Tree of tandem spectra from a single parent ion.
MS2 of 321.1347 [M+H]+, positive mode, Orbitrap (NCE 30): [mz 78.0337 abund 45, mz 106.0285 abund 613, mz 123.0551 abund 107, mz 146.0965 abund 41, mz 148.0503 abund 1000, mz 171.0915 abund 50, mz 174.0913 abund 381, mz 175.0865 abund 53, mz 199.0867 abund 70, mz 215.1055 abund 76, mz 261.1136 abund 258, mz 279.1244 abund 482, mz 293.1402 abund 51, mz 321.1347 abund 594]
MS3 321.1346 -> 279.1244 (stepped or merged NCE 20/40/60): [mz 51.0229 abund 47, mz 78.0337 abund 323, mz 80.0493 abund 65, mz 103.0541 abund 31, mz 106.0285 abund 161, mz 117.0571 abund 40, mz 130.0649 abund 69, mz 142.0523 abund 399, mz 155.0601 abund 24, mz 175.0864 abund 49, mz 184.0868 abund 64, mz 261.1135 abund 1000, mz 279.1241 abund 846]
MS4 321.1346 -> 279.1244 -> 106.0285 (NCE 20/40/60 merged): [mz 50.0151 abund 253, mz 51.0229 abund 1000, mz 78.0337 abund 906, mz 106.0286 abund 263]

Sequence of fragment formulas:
C18H17N4O2+ -(C2H2O)-> C16H15N4O+
1. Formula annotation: C18H16N4O2
2. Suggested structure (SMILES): Cc1cccc(N2CC(c3noc(-c4ccncc4)n3)CC2=O)c1
